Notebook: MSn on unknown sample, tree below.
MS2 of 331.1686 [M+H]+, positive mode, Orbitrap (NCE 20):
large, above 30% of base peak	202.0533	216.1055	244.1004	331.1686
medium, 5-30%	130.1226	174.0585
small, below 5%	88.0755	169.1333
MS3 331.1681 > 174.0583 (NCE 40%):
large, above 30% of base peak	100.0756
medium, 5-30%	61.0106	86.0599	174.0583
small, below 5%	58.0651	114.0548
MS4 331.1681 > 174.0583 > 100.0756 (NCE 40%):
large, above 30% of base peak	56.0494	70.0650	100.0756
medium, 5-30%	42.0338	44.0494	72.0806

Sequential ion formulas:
C15H27N2O4S+ -(C8H15NO2)-> C7H12NO2S+ -(C2H2OS)-> C5H10NO+
State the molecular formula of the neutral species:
C15H26N2O4S
Structure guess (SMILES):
COC1CN(C(=O)CSCC(=O)N2CCOCC2)CCC1C
